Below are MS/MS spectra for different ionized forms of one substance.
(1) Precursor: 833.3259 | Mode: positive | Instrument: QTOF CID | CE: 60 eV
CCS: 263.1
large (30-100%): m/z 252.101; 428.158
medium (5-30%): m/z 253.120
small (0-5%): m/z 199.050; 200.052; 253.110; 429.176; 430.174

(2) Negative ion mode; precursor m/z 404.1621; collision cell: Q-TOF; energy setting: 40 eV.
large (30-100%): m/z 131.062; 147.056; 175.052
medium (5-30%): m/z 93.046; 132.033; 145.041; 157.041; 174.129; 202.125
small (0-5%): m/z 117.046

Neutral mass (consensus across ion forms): 405.1683 from 833.3259 as [2M+Na]+, 405.1694 from 404.1621 as [M-H]-
What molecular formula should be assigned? C23H23N3O4. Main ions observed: from the [M-H]- precursor, 202.125 C13H16NO-, 175.052 C9H7N2O2-, 157.041 C9H5N2O-, 147.056 C8H7N2O-, 131.062 C8H7N2-. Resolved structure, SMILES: CC(C)c1ccc(N2CCC(C(=O)OCc3cc(=O)n4ccccc4n3)C2=O)cc1.
